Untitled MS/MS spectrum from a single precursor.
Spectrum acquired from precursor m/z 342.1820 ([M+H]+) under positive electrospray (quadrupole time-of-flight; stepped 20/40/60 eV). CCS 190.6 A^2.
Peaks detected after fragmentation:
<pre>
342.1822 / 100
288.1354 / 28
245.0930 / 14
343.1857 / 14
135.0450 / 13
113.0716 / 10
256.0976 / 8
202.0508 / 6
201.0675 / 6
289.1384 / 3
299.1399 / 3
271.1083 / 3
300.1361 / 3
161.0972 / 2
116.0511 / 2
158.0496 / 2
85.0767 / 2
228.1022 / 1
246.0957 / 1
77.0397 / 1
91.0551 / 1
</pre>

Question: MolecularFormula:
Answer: C19H23N3O3
Question: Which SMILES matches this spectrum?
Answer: COc1ccccc1-c1cc(C(=O)N2CCN(CC3CC3)CC2)no1
